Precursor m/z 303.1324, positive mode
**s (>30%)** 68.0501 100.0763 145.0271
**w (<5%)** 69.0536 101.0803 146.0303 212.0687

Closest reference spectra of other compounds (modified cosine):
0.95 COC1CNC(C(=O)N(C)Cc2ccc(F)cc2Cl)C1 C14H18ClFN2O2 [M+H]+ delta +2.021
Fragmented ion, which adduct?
[M+H]+
Mass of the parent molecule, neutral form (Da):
302.1242
What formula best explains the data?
C14H17F3N2O2
What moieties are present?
amide; methoxy; secondary amine; benzene ring; pyrrolidine; aryl fluoride
Give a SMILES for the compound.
COC1CNC(C(=O)N(C)Cc2cc(F)c(F)c(F)c2)C1
Which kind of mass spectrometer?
Bruker timsTOF Pro 2
Energy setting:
40 eV
CCS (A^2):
169.6
